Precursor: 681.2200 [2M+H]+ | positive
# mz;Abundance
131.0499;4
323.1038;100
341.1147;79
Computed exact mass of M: 340.1059. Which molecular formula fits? C18H16N2O5. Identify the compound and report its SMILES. O=C1COc2ccc(C(=O)NCCc3cccc(C(=O)O)c3)cc2N1. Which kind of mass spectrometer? Bruker timsTOF Pro 2. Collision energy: 20/40/60 eV combined. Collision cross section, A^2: 236.8.
